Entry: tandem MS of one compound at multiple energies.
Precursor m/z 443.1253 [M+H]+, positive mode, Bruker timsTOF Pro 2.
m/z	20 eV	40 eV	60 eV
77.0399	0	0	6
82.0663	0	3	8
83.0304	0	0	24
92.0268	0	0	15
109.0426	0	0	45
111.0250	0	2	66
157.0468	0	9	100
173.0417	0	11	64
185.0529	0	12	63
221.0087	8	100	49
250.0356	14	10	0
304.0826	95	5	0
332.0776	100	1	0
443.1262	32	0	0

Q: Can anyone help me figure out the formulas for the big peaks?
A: 332.0776 C14H16F2NO4S+; 83.0304 C2H5F2O+
Q: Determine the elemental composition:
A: C20H21F3N2O4S
Q: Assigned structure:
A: C1CC(C(=O)Nc2ccc(F)cc2)CCN1S(=O)(=O)c1ccc(OCC(F)F)cc1
